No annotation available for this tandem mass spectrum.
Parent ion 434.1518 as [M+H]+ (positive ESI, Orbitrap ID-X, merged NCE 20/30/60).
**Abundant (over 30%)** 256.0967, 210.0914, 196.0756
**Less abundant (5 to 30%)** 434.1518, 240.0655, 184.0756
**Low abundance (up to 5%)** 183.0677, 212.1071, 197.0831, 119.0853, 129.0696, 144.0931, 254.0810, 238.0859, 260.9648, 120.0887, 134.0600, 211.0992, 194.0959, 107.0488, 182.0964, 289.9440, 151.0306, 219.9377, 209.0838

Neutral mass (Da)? 433.1445
Fragmentation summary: 256.0967 C15H14NO3+, 240.0655 C14H10NO3+, 210.0914 C14H12NO+, 196.0756 C13H10NO+, 184.0756 C12H10NO+
If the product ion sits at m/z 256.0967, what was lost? C11H11Cl
From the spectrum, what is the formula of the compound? C26H24ClNO3
SMILES: CC(Oc1ccc2ncc(C=CC(=O)O)c(C3CC3)c2c1)c1c(Cl)cccc1C1CC1
